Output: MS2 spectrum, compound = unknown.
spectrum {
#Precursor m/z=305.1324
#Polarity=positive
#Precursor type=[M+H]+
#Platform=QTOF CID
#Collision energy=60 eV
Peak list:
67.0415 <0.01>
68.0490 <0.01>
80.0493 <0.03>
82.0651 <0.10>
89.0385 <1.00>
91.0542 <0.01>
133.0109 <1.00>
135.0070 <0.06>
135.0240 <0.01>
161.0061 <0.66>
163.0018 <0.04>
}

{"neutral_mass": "304.1245", "fragments": "161.0061 C9H5OS+, 133.0109 C8H5S+, 82.0651 C5H8N+", "formula": "C16H20N2O2S", "rdbe": "8", "smiles": "CON1CCC(N(C)C(=O)c2csc3ccccc23)CC1"}
